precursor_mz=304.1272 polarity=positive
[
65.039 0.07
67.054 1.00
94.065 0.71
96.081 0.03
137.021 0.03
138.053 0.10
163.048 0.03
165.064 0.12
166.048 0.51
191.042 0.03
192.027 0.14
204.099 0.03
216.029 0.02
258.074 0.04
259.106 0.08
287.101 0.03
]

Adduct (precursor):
[M+H]+
Theoretical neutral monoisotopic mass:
303.1195
Possible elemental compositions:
C14H20F2NO2P (-0.2 ppm), C15H20ClF2NO (-0.7 ppm), C13H16F3N3O2 (+1.5 ppm), C11H13N9O2 (+2.3 ppm); 32 CHNOPSFCl formulas within 10 ppm
Which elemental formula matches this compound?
C13H16F3N3O2
Fragmentation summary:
166.048 C6H7F3NO+; 94.065 C6H8N+; 67.054 C5H7+
Structure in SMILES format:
N#CC1(C(=O)N2CC(C(N)=O)C(C(F)(F)F)C2)CCCC1
Instrument:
Bruker timsTOF Pro 2
Which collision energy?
40 eV
Collision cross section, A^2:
161.7
